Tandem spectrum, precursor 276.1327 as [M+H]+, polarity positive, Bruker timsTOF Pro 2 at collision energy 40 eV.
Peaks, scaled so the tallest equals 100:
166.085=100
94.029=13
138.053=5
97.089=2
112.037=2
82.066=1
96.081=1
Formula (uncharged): C12H16F3N3O
Enter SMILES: FC(F)(F)C1CCC(NC(=O)c2ccc[nH]2)CN1C
Exam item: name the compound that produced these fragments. N-[1-methyl-6-(trifluoromethyl)piperidin-3-yl]-1H-pyrrole-2-carboxamide
